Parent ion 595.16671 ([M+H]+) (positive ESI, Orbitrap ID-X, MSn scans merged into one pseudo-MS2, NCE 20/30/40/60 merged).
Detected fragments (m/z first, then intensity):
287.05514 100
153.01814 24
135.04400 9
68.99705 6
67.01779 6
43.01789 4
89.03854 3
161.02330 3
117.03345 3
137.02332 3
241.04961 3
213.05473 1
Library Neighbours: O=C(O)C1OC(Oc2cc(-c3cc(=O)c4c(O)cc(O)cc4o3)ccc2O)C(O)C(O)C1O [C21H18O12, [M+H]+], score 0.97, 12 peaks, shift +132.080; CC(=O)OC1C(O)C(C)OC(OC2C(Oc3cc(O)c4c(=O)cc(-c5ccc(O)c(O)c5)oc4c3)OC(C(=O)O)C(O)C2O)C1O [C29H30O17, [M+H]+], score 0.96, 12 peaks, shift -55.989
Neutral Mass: 594.1585
Formula: C27H30O15
Diagnostic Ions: 153.01814 = flavonoid A-ring RDA ion (1,3A+)
Np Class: Shikimates and Phenylpropanoids; Flavonoids; Flavones
Groups: phenol, alcohol, glycoside, benzene ring
Name: Lonicerin
Smiles: CC1OC(OC2C(Oc3cc(O)c4c(=O)cc(-c5ccc(O)c(O)c5)oc4c3)OC(CO)C(O)C2O)C(O)C(O)C1O
Reported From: Cynara cardunculus, Mentha x piperita, Lonicera japonica, among others
